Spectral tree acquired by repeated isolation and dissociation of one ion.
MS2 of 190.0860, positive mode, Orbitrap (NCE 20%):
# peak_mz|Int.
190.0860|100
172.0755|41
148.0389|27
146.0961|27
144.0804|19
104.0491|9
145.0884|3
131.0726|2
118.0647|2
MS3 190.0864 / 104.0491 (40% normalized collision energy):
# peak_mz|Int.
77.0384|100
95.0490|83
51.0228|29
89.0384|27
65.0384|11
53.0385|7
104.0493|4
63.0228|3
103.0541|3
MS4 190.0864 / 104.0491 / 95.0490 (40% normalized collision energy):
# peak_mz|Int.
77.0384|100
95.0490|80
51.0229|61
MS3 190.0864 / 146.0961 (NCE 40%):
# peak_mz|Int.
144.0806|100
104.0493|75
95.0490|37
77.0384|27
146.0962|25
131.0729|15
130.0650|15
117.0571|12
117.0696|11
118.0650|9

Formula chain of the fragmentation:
C11H12NO2+, minus C4H6O2 gives C7H6N+
C11H12NO2+, minus CO2 gives C10H12N+
Precursor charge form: [M+H]+. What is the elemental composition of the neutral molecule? C11H11NO2. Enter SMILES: O=C(O)c1ccc(N2CC=CC2)cc1. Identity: 4-(2,5-dihydro-1H-pyrrol-1-yl)benzoic acid.
